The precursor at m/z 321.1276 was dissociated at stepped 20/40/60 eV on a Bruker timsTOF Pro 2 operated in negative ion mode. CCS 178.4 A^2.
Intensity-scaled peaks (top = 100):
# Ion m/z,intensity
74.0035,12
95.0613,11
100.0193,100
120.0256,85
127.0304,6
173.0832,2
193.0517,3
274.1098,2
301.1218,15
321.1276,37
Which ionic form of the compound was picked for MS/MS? [M-H]-
What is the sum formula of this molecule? C17H15FN6
Give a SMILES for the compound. Cc1cc(C)n(-c2cncc(NCc3ccc(C#N)cc3F)n2)n1
Proposed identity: 4-({[6-(3,5-dimethyl-1H-pyrazol-1-yl)pyrazin-2-yl]amino}methyl)-3-fluorobenzonitrile
